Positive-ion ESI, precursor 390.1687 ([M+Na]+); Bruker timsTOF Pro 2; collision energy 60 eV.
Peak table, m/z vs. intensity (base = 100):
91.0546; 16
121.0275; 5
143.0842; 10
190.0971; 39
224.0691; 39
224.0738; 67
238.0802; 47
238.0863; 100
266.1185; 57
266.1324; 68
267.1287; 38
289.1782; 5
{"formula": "C22H25NO4", "smiles": "CC1CCN(C(=O)c2ccc(OC3CCOCC3)cc2)c2c(O)cccc21"}
